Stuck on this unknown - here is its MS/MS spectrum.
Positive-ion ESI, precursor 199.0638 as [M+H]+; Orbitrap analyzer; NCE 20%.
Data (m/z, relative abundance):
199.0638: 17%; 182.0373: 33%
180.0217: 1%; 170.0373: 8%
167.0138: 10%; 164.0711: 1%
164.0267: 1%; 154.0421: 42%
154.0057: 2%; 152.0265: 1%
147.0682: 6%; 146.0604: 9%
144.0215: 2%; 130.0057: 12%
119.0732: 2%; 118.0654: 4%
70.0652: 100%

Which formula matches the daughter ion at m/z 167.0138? C8H6ClNO+
Molecular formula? C9H11ClN2O
Tentative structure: Clc1ccc(OCC2CCN2)cn1
What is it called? Tebanicline
